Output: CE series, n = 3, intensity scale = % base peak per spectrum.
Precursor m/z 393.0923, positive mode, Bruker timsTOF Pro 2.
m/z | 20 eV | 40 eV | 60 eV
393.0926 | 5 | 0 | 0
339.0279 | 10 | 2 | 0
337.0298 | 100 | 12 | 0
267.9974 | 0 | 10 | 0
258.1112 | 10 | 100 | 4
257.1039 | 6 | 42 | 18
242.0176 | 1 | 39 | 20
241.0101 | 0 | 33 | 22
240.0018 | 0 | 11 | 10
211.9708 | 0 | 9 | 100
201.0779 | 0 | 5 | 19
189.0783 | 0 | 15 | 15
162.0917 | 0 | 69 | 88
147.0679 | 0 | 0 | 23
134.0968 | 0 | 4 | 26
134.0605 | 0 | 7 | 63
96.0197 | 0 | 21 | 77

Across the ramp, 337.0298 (C13H14BrN4O2+) is the base peak at the low end and 211.9708 (C8H7BrNO+) at the high end.
Adduct	[M+H]+
Fragments	337.0298 C13H14BrN4O2+, 258.1112 C13H14N4O2+, 257.1039 C13H13N4O2+, 242.0176 C10H13BrNO+, 240.0018 C10H11BrNO+, 211.9708 C8H7BrNO+, 189.0783 C9H9N4O+, 162.0917 C10H12NO+
Formula	C17H21BrN4O2
Smiles	Cc1cc2c(cc1Br)N(C(=O)c1ncn(C(C)(C)C)n1)CC(C)O2
